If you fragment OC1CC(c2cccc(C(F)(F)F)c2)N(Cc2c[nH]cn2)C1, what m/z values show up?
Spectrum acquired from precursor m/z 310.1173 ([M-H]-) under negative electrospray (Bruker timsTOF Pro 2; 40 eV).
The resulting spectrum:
(81.047 100);(145.027 65);(161.064 7);(171.041 31);(172.061 14);(173.061 13) (C9H8F3-);(186.059 11);(192.058 9);(192.061 21);(192.066 11);(210.053 77);(228.064 23)
CCS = 170.7
